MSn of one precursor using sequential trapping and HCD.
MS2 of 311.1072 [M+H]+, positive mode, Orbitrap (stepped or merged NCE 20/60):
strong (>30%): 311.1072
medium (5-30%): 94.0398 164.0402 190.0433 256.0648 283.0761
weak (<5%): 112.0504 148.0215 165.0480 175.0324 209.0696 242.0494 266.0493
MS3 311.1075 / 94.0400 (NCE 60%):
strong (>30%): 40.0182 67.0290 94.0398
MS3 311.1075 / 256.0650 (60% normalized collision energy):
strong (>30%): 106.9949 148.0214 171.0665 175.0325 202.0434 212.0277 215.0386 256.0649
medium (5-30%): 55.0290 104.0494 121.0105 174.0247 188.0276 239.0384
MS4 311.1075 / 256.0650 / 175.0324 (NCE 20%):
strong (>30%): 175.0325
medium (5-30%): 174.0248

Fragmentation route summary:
C15H15N6S+, minus C3H5N gives C12H10N5S+
Formula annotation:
C15H14N6S
Suggested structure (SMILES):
n1cnc(Nc2ccc3sc(C)nc3c2)c2ncn(CC)c12
